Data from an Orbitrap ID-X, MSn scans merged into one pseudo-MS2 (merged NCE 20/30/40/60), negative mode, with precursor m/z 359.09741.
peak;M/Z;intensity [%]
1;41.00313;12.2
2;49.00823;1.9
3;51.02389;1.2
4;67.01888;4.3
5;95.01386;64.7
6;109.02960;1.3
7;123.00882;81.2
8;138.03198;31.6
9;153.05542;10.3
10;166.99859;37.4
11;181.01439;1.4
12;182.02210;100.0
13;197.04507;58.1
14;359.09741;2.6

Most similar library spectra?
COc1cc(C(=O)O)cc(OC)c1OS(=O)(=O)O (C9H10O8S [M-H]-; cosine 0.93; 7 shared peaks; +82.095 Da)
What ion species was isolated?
[M-H]-
Elemental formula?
C15H20O10
What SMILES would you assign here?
C1(CO)OC(Oc2c(OC)cc(C(=O)O)cc2OC)C(O)C(O)C1O
Identity:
Glucosyringic acid
